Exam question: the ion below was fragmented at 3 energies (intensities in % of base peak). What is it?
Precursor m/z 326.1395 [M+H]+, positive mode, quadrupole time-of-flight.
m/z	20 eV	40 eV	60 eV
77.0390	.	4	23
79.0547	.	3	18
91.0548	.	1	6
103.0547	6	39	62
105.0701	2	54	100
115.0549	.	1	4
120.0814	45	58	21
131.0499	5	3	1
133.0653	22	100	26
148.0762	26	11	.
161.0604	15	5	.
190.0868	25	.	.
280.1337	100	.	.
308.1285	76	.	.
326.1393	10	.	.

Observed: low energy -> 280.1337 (C18H18NO2+) base peak; high energy -> 105.0701 (C8H9+) base peak.
For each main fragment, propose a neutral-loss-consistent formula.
308.1285 C19H18NO3+; 280.1337 C18H18NO2+; 190.0868 C11H12NO2+; 161.0604 C10H9O2+; 148.0762 C9H10NO+; 133.0653 C9H9O+; 120.0814 C8H10N+; 105.0701 C8H9+
Identify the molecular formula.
C19H19NO4
Please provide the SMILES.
C(NC(=O)C1COc2ccccc2C1)C(C(=O)O)c1ccccc1
